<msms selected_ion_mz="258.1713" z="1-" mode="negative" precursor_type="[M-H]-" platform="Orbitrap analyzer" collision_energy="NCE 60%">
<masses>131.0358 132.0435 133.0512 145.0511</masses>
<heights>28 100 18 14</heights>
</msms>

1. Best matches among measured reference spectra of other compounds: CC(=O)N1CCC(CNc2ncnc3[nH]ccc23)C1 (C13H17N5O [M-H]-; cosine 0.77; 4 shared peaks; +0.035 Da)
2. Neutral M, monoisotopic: 259.1797
3. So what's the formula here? C14H21N5
4. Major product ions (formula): 145.0511 C7H5N4-, 133.0512 C6H5N4-, 132.0435 C6H4N4-, 131.0358 C6H3N4-
5. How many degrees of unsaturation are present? 7
6. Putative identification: N-[(1-propylpyrrolidin-3-yl)methyl]-3H-imidazo[4,5-c]pyridin-4-amine
7. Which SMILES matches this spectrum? CCCN1CCC(CNc2nccc3[nH]cnc23)C1
